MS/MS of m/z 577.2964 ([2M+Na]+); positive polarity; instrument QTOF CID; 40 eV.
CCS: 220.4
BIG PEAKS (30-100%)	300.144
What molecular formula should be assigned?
C13H19N5O2
Peak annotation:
300.144 C13H19N5NaO2+
